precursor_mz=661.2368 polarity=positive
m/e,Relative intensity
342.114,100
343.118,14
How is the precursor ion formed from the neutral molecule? [2M+Na]+. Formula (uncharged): C17H21NO3S. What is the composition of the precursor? C34H42N2NaO6S2+. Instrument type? Bruker timsTOF Pro 2. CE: 40 eV. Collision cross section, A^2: 246.1.
